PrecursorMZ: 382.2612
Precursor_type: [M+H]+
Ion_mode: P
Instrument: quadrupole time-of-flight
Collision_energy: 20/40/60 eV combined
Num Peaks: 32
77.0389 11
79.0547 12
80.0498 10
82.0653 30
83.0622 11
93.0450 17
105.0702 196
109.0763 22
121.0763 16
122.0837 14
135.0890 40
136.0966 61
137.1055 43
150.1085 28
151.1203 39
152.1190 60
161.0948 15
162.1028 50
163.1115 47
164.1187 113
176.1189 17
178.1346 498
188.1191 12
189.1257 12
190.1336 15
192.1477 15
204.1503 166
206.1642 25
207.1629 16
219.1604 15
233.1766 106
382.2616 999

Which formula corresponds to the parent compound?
C22H31N5O
Candidate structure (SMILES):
Cc1ccc(CNC(=O)CN2CCN(c3cc(C)nc(C(C)C)n3)CC2)cc1
